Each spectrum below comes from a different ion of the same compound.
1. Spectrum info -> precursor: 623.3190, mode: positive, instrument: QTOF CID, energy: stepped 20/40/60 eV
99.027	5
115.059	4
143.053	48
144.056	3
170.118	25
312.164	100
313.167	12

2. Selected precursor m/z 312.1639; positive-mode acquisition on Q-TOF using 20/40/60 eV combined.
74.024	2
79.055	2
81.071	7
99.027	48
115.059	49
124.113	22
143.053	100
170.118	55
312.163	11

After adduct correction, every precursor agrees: 311.1559 from 623.3190 as [2M+H]+; 311.1566 from 312.1639 as [M+H]+.
- Molecular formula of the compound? C16H25NO3S
- Assigned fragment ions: from the [M+H]+ precursor, 170.118 C9H16NO2+; 143.053 C7H11OS+; 124.113 C8H14N+; 115.059 C6H11S+; 99.027 C5H7S+
- Can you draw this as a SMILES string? O=C(O)C1CC2CCCCC2N1C(=O)CC1CCSCC1
